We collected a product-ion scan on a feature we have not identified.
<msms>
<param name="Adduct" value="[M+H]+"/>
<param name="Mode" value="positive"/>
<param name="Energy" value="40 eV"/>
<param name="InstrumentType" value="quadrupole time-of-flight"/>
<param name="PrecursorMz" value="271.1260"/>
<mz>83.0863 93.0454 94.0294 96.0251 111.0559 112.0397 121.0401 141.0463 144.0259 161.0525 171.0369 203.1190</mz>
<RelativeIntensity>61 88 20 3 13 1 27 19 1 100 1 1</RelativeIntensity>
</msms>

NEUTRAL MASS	270.1180
PRECURSOR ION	C13H17F2N2O2+
FRAGMENTS	161.0525 C6H7F2N2O+; 141.0463 C6H6FN2O+; 121.0401 C6H5N2O+; 83.0863 C6H11+
FORMULA	C13H16F2N2O2
RDBE	6
GROUPS	amide, pyridine
SMILES	O=C(Nc1ncccc1OC(F)F)C1CCCCC1
